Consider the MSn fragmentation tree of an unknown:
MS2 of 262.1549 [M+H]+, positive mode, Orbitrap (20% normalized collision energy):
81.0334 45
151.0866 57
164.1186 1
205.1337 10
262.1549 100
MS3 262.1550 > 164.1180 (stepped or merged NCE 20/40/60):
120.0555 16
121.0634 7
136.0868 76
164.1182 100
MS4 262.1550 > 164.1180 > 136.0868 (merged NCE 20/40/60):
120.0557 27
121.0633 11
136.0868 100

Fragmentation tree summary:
C14H20N3O2+ -(C5H6O2)-> C9H14N3+ -(C2H4)-> C7H10N3+
Elemental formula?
C14H19N3O2
Translate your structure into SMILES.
c1occc1CN(C)C(=O)c1c(C)nn(CC)c1C
